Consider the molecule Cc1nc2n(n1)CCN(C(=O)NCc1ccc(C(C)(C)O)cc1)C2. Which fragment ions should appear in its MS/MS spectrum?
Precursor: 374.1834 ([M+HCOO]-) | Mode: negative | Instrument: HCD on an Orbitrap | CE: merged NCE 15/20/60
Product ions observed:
44.9977/999 328.1778/946 137.0827/441 95.0483/228 82.0405/65 96.0561/63 190.0867/55 57.0341/24 135.0671/24 162.0918/21
